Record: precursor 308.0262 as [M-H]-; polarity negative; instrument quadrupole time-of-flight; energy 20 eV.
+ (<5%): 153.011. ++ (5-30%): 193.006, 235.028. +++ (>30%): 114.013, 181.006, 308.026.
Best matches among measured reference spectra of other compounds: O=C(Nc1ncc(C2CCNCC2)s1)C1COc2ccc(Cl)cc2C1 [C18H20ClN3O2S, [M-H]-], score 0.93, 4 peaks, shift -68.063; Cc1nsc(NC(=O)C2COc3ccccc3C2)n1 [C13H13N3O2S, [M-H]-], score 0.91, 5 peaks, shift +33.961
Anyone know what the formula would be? C13H12ClN3O2S
The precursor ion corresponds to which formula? C13H11ClN3O2S-
Annotate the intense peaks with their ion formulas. 193.006 C10H6ClO2-; 181.006 C9H6ClO2-; 114.013 C3H4N3S-
Elucidated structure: Cc1nsc(NC(=O)C2COc3ccc(Cl)cc3C2)n1
